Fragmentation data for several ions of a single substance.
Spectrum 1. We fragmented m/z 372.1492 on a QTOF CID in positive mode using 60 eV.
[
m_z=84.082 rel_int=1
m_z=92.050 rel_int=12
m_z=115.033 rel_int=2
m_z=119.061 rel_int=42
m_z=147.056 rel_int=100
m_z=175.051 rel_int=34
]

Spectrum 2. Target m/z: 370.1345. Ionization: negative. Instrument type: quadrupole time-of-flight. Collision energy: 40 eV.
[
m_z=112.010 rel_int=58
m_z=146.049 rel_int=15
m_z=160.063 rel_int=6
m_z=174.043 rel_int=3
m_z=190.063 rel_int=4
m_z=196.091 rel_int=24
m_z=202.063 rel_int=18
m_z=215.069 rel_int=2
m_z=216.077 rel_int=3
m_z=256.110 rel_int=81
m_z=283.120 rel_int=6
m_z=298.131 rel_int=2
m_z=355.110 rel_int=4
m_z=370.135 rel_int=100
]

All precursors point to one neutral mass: 371.1419 from 372.1492 as [M+H]+; 371.1418 from 370.1345 as [M-H]-.
Formula: C18H21N5O2S
Fragments: from the [M-H]- precursor, 355.110 C17H17N5O2S-; 256.110 C14H14N3O2-; 202.063 C10H8N3O2-; 196.091 C9H14N3S-; 112.010 C4H4N2S-
Smiles: C1CC(Nc2nc(C)cs2)CCN1C(=O)c1ccc2[nH]c(=O)n(C)c2c1
